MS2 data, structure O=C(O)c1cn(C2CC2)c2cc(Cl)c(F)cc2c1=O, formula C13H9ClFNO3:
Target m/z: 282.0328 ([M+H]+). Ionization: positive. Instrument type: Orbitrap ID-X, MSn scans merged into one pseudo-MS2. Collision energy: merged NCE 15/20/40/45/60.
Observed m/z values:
Peak m/z	RelativeIntensity	assignment
41.039	22	C3H5+
172.056	2	C11H7FN+
196.032	5	C10H8ClFN+
236.027	3	C12H8ClFNO+
264.022	36	C13H8ClFNO2+
282.033	100	C13H10ClFNO3+
